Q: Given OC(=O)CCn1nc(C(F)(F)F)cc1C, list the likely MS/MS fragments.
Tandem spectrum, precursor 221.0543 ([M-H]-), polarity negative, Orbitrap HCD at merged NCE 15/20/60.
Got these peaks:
(81.014,30) / (101.021,14) / (129.027,9) C5H3F2N2- / (149.033,100) C5H4F3N2- / (177.053,4)
(221.054,18) C8H8F3N2O2-
